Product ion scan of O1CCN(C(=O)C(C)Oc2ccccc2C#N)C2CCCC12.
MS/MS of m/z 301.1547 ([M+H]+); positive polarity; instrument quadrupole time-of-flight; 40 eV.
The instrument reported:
HIGH (above 30% of base peak) | 98.0611 [C5H8NO+] 100.0767 [C5H10NO+] 126.0925 [C7H12NO+] 146.0610 [C9H8NO+] 154.1237 [C9H16NO+]
MID (5-30%) | 91.0553 [C7H7+] 99.0691 [C5H9NO+] 108.0813 [C7H10N+] 119.0499 [C8H7O+] 120.0453 [C7H6NO+] 128.1083 [C7H14NO+] 140.1073 [C8H14NO+]
Ion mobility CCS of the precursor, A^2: 165.9
